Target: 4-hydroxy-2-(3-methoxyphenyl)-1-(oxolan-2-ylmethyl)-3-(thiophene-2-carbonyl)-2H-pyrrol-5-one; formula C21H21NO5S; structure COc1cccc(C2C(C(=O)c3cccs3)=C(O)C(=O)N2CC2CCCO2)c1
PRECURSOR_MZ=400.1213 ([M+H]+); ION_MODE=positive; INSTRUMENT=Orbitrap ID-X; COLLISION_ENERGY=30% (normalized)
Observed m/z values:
5-30%: 203.0526 / 232.0606 / 316.1180 / 205.0497 / 270.1127 / 255.0475 / 288.1232 / 67.0542 / 298.1076 | 30-100%: 271.0426 / 110.9899 / 85.0647
